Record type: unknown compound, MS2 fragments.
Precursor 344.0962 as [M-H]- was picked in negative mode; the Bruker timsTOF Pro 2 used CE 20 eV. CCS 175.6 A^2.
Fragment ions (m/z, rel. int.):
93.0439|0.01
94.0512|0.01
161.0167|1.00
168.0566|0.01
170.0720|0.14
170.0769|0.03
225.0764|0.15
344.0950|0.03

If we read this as [M-H]-, the neutral should be 344.0962 + 1.0073 = 345.1035 Da.
Mass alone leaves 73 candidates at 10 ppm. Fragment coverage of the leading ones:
C18H19NO4S 0.0 ppm, 100%
C16H13F2N5O2 -0.7 ppm, 100%
C15H20FNO5S -3.3 ppm, 100%
C13H19F4NO3S +3.8 ppm, 100%
Equally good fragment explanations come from C16H13F2N5O2 and C18H19NO4S. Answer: C16H13F2N5O2, with -0.7 ppm error and RDBE 12.
Fragment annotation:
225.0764 C12H9N4O-, loss of C4H3F2NO
170.0720 C10H8N3-, loss of C6H4F2N2O2
161.0167 C5H3F2N2O2-, loss of C11H9N3
Possible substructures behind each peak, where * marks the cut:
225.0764 *C(=O)N1CCc2nc[nH]c2C1c1cccnc1
170.0720 *Cc1nc[nH]c1C(*)c1cccnc1
161.0167 *N(*)C(=O)c1ocnc1C(F)F
Final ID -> c1(C(=O)N2CCc3nc[nH]c3C2c2cccnc2)ocnc1C(F)F | C16H13F2N5O2
